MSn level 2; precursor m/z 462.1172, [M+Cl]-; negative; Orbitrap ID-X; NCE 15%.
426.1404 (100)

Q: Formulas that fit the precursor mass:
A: C21H22FN5O2S (-0.1 ppm), C16H23ClFN9S (+1.9 ppm), C14H28F3NO8S (-2.3 ppm), C16H17F4N9O (-3.3 ppm), C10H24F3N7O6S (+4.0 ppm); 86 CHNOPSFCl formulas within 5 ppm
Q: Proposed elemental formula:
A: C21H22FN5O2S
Q: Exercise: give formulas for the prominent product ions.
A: 426.1404 C21H21FN5O2S-
Q: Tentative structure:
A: CCc1nc2sc(C(c3ccco3)N3CCN(c4ccccc4F)CC3)c(O)n2n1
